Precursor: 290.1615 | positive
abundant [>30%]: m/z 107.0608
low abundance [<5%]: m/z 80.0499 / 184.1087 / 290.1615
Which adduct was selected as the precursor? [M+H]+
Candidate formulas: C14H19N5O2 (+1.2 ppm), C9H20ClN9 (+4.2 ppm), C8H21F2N5O4 (-6.7 ppm); 12 CHNOPSFCl formulas within 10 ppm
Which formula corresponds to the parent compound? C14H19N5O2
Major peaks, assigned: 107.0608 C6H7N2+
How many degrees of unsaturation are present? 8
List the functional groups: tertiary amine, pyridine, morpholine
Any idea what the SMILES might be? c1(C)noc(C2CN(Cc3cccnc3N)CC(C)O2)n1
MS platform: Bruker timsTOF Pro 2
Collision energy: 20 eV
Collision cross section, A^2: 172.6
